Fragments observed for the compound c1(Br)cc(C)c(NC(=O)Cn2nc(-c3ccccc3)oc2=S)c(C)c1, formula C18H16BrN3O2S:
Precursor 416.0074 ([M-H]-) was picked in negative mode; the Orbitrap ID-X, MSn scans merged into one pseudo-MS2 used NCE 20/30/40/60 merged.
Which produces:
- s > 30 %: 57.975, 78.918, 145.040, 177.012, 222.986, 342.023
- m 5–30 %: 41.998, 117.045, 161.034
- w ≤ 5 %: 89.039, 160.050, 416.005
